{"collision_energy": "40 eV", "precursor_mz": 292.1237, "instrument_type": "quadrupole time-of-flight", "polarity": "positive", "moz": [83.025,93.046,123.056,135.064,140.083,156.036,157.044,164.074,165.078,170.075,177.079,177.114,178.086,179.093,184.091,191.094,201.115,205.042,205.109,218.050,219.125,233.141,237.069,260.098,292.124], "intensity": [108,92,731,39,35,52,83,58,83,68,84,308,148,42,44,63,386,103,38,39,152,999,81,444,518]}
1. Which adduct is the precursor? [M+H]+
2. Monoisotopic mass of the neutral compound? 291.1154
3. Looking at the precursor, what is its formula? C13H18N5OS+
4. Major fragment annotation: 260.098 C12H14N5S+; 123.056 C6H7N2O+; 93.046 C5H5N2+
5. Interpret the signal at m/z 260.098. C12H14N5S+
6. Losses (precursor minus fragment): CH4O (methanol) to 260.098
7. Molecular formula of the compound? C13H17N5OS
8. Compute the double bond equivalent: 8
9. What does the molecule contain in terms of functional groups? methoxy; pyrimidine
10. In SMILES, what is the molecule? COc1cc(C)nc(Sc2nnc3n2CCCCC3)n1
11. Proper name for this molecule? 4-methoxy-6-methyl-2-{5H,6H,7H,8H,9H-[1,2,4]triazolo[4,3-a]azepin-3-ylsulfanyl}pyrimidine
